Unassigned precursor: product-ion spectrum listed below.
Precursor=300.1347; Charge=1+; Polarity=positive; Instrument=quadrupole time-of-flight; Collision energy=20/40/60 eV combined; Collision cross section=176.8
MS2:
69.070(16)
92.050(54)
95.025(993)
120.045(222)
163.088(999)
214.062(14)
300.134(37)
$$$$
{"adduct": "[M+H]+", "neutral_mass": "299.1270", "precursor_ion": "C16H18N3O3+", "fragments": "163.088 C9H11N2O+; 120.045 C7H6NO+; 95.025 C4H3N2O+", "formula": "C16H17N3O3", "rdbe": "10", "groups": "carboxylic acid, amide, benzene ring, pyrazole", "name": "3-(1-cyclopentyl-1H-pyrazole-3-amido)benzoic acid", "smiles": "O=C(O)c1cccc(NC(=O)c2ccn(C3CCCC3)n2)c1"}
